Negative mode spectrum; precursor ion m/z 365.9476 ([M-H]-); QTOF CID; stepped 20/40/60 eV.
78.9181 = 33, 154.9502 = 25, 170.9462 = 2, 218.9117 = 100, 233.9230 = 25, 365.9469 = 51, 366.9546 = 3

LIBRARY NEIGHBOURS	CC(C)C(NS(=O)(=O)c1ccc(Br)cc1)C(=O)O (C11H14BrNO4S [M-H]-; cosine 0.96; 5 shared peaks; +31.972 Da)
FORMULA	C11H14BrNO4S2
FRAGMENTS	218.9117 C6H4BrO2S-; 154.9502 C6H4Br-; 78.9181 Br-
DIAGNOSTIC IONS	78.9181 = bromide
SMILES	CSCCC(NS(=O)(=O)c1ccc(Br)cc1)C(=O)O
